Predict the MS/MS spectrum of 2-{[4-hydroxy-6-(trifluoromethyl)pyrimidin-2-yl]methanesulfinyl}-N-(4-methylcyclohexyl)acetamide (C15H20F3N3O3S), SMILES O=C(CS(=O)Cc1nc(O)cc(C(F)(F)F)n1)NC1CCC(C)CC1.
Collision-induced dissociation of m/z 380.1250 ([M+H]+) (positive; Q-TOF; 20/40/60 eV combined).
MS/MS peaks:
strong (>30%): 202.0902 [C9H16NO2S+] 224.9948 [C6H4F3N2O2S+]
medium (5-30%): 105.9962 [C2H4NO2S+] 179.0434 [C6H6F3N2O+] 192.0386 220.9996 [C7H4F3N2OS+] 266.0210 [C8H7F3N3O2S+] 362.1153 [C15H19F3N3O2S+]
CCS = 182.3
